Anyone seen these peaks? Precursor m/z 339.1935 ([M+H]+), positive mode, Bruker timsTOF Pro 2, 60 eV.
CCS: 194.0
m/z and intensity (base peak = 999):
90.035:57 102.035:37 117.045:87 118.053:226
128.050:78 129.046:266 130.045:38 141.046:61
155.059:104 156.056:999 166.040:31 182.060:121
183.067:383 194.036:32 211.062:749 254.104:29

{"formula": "C18H22N6O", "smiles": "N#Cc1cnn(-c2ccc(C(=O)NCCN3CCCCC3)cc2)c1N"}
